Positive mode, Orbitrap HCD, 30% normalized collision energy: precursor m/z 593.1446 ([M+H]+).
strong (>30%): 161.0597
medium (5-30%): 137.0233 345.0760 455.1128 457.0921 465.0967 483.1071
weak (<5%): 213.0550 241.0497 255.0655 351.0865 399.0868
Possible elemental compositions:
C18H28Cl2F2N8O8 (-0.3 ppm), C34H24O10 (+0.6 ppm), C19H32ClF3O15 (-1.5 ppm), C28H20ClF3N8O2 (+4.0 ppm); 455 CHNOPSFCl formulas within 5 ppm
Assigned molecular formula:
C34H24O10
Determine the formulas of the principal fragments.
483.1071 C28H19O8+; 465.0967 C28H17O7+; 457.0921 C26H17O8+; 455.1128 C27H19O7+; 399.0868 C24H15O6+; 345.0760 C21H13O5+; 161.0597 C10H9O2+; 137.0233 C7H5O3+
Is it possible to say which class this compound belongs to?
2-arylbenzofuran flavonoids
Substructure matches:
ketone; phenol; benzene ring; furan; epoxide
Give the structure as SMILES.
CC12CC(c3ccc(O)cc3O1)C13OC1(c1ccc(O)cc1O)Oc1cc(-c4cc5ccc(O)cc5o4)cc(O)c1C3C2=O
Identify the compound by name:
Mulberrofuran q
Predominant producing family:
Moraceae
